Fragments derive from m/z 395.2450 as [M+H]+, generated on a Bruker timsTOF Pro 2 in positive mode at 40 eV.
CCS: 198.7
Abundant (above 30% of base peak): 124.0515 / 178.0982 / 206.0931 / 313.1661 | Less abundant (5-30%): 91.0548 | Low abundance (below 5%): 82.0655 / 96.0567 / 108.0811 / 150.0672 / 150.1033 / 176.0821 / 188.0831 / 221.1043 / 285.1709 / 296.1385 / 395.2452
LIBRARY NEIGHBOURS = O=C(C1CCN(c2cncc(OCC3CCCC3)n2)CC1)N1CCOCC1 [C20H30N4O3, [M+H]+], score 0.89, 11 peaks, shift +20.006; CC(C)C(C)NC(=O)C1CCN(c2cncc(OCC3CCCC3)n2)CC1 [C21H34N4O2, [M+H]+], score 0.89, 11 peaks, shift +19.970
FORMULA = C23H30N4O2
FRAGMENTS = 313.1661 C17H21N4O2+; 206.0931 C10H12N3O2+; 178.0982 C9H12N3O+; 150.0672 C7H8N3O+; 124.0515 C5H6N3O+; 91.0548 C7H7+
NAME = N-benzyl-1-[6-(cyclopentylmethoxy)pyrazin-2-yl]piperidine-4-carboxamide
SMILES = O=C(NCc1ccccc1)C1CCN(c2cncc(OCC3CCCC3)n2)CC1
